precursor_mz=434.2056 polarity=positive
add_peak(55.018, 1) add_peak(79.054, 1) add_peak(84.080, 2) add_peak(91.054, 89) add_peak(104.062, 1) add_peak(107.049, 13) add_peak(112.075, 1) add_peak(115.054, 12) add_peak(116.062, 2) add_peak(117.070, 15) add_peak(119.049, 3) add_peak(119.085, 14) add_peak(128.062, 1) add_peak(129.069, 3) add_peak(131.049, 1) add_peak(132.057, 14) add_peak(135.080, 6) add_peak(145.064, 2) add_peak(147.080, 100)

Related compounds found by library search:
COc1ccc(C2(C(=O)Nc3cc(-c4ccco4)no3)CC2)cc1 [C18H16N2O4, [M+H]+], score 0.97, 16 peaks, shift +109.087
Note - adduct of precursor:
[M+H]+
Monoisotopic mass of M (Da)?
433.2002
Candidate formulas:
C24H30F2NO2P (+0.2 ppm), C19H32ClN3O6 (+0.8 ppm), C25H27N3O4 (-4.2 ppm), C15H31ClF3N7S (-4.4 ppm), C19H35Cl2F2NO3 (+4.9 ppm); 64 CHNOPSFCl formulas within 5 ppm
Top-ranked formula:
C25H27N3O4
What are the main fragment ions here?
147.080 C10H11O+; 119.085 C9H11+; 117.070 C9H9+; 107.049 C7H7O+; 91.054 C7H7+
Product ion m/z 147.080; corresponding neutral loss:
C15H17N3O3
Identity:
3-[5-(3-METHOXYPHENYL)-1,2,4-OXADIAZOL-3-YL]-1-[1-(4-METHOXYPHENYL)CYCLOPROPANECARBONYL]PIPERIDINE
SMILES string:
COc1ccc(C2(C(=O)N3CCCC(c4noc(-c5cccc(OC)c5)n4)C3)CC2)cc1
Which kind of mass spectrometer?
Orbitrap ID-X
Collision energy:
NCE 60
